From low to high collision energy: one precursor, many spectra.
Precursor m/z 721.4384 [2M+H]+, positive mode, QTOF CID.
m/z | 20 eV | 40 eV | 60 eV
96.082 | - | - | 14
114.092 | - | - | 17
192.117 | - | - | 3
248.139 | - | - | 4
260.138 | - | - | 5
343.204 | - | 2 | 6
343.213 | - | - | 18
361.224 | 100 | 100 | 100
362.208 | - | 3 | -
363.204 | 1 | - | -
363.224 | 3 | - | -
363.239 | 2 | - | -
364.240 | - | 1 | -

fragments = 361.224 C19H29N4O3+; 343.213 C19H27N4O2+; 114.092 C6H12NO+; 96.082 C6H10N+
formula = C19H28N4O3
smiles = Cc1cnc(C(=O)N2CC(C)(C)OC3(CN(CC4(O)CCC4)C3)C2)cn1
